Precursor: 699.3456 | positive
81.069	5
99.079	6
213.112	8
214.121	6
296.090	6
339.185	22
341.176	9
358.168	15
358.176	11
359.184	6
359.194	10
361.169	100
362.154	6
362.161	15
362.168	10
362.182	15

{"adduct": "[2M+Na]+", "formula": "C16H26N4O2S", "fragments": "99.079 C6H11O+; 81.069 C6H9+", "smiles": "CCc1nsc(N2CCCN(C(=O)C3CCC(CC)O3)CC2)n1", "instrument": "Bruker timsTOF Pro 2", "collision_energy": "60 eV", "ccs": "248.6"}
